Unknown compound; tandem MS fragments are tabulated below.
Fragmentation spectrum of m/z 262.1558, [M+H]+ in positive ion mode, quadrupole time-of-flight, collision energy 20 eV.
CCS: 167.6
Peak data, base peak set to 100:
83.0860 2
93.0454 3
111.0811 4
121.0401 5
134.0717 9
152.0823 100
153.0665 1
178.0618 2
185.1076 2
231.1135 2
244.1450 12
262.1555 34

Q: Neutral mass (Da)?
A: 261.1477
Q: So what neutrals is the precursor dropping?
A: H2O (water) to 244.1450
Q: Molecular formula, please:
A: C14H19N3O2
Q: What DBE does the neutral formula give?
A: 7
Q: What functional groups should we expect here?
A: amide, pyridine
Q: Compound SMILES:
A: CCCC1CC1C(=O)Nc1cccc(C(=O)NC)n1
